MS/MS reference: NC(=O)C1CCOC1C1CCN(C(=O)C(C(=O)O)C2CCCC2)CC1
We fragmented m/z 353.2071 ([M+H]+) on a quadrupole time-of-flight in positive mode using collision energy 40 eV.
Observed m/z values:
182.118|100 C10H16NO2+
208.097|66 C11H14NO3+
181.134|56 C10H17N2O+
69.034|43 C4H5O+
225.124|38 C11H17N2O3+
152.107|36 C9H14NO+
180.102|35 C10H14NO2+
199.144|32 C10H19N2O2+
164.107|31 C10H14NO+
114.055|29 C5H8NO2+
96.081|28 C6H10N+
197.129|26 C10H17N2O2+
CCS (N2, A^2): 184.8
